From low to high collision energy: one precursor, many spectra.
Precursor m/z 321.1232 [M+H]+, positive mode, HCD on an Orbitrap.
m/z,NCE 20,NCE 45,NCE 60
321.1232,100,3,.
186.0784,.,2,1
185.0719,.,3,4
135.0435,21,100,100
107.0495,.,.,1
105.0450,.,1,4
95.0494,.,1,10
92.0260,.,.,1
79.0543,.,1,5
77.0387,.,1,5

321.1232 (C19H17N2O3+) is most intense at low collision energy but is overtaken by 135.0435 (C8H7O2+) at high collision energy.
Question: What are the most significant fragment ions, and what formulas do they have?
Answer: 135.0435 C8H7O2+
Question: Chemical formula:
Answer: C19H16N2O3
Question: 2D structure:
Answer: c12cc3ccccc3c(=O)n1CCN2C(=O)c1ccccc1OC
